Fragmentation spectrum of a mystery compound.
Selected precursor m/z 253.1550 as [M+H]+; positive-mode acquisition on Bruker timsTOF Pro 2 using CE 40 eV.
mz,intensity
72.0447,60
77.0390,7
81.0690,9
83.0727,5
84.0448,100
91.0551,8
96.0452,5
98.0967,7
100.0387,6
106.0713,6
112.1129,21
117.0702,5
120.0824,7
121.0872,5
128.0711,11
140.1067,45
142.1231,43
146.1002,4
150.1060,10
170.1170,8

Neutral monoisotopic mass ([M+H]+): 253.1550 - 1.0073 = 252.1477 Da
Mass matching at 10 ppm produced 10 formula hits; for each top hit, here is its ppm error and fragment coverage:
C13H20N2O3 +1.3 ppm, 93%
C10H21FN2O4 -3.2 ppm, 46%
C7H21N6O2P +5.4 ppm, 76%
Best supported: C13H20N2O3, mass error +1.3 ppm, RDBE 5.
Taking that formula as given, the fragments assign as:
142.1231 C8H16NO+, loss of C5H5NO2
140.1067 C8H14NO+, loss of C5H7NO2
128.0711 C6H10NO2+, loss of C7H11NO
112.1129 C7H14N+, loss of C6H7NO3
84.0448 C4H6NO+, loss of C9H15NO2
81.0690 C6H9+, loss of C7H12N2O3
72.0447 C3H6NO+, loss of C10H15NO2
Solution: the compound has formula C13H20N2O3 and SMILES CC1(C2CC2)COCCN1C(=O)C1CCC(=O)N1.
